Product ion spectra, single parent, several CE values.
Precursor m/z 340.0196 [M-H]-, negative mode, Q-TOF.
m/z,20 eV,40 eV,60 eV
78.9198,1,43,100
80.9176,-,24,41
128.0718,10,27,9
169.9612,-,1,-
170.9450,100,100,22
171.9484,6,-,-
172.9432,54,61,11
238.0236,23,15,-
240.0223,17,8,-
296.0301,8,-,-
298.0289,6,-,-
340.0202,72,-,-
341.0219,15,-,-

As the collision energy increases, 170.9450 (C6H4BrO-) gives way to 78.9198 (Br-) as the dominant ion.
1. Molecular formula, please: C14H16BrNO4
2. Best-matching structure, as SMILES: O=C(O)C1CCCN(C(=O)COc2cccc(Br)c2)C1
